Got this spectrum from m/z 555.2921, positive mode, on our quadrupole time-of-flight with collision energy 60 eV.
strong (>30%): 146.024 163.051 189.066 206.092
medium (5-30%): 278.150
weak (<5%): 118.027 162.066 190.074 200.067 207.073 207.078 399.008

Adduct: [2M+H]+
Neutral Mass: 277.1426
Formula: C14H19N3O3
Smiles: CC1(C)COCCN1C(=O)c1cccc(NC(N)=O)c1
